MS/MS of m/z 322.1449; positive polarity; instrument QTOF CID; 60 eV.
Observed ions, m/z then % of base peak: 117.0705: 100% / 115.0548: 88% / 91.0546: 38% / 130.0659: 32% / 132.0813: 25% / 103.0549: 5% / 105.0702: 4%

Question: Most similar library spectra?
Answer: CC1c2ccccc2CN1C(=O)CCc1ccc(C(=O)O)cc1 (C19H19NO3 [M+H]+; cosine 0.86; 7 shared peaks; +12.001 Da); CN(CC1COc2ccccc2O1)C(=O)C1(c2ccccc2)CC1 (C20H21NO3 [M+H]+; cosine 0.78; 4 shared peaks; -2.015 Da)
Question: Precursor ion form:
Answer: [M+H]+
Question: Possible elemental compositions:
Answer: C17H20FNO4 (0.0 ppm), C13H19N7OS (+1.4 ppm), C10H20FN7O2S (-2.2 ppm), C20H19NO3 (+3.5 ppm), C10H17F6N5 (-3.7 ppm); 37 CHNOPSFCl formulas within 10 ppm
Question: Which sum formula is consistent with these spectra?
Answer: C20H19NO3
Question: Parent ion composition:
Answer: C20H20NO3+
Question: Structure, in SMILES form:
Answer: OC(=O)C1CN(C(=O)C2Cc3ccccc3C2)Cc2ccccc21
